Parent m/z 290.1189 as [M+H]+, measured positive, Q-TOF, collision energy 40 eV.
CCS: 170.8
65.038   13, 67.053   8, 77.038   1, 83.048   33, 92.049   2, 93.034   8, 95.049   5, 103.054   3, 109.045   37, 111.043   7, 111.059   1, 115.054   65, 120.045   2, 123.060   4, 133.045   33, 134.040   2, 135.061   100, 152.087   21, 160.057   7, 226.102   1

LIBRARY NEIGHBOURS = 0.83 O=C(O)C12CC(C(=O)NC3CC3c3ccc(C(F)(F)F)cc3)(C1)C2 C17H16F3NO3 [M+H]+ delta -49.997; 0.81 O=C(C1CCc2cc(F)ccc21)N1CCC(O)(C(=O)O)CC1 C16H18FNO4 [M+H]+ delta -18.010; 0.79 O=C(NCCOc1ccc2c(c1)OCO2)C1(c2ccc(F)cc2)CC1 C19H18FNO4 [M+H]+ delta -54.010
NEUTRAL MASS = 289.1114
CANDIDATE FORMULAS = C16H16FNO3 (+0.7 ppm), C9H22ClFN3O2P (-2.1 ppm), C11H19F4NOS (-2.5 ppm), C11H16F5NO2 (+5.2 ppm); 31 CHNOPSFCl formulas within 10 ppm
FORMULA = C16H16FNO3
FRAGMENTS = 135.061 C9H8F+; 133.045 C9H6F+; 115.054 C9H7+; 109.045 C7H6F+; 83.048 C5H7O+
SMILES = O=C(O)C12CC(C(=O)NC3CC3c3cccc(F)c3)(C1)C2
NAME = 3-{[2-(3-fluorophenyl)cyclopropyl]carbamoyl}bicyclo[1.1.1]pentane-1-carboxylic acid
